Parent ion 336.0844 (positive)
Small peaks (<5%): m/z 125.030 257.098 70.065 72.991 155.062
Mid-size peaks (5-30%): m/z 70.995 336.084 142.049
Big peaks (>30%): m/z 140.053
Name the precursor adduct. [M+H]+. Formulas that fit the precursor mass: C12H18NO8P (+0.4 ppm), C15H17N3O2S2 (+2.7 ppm), C14H13N3O7 (+5.3 ppm), C15H9F4N5 (-6.8 ppm); 88 CHNOPSFCl formulas within 10 ppm. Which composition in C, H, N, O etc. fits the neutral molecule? C15H17N3O2S2. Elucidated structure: CCCc1nc(CN(c2cccc(C#N)c2)S(C)(=O)=O)cs1. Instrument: Bruker timsTOF Pro 2. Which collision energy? stepped 20/40/60 eV. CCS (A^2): 177.0.
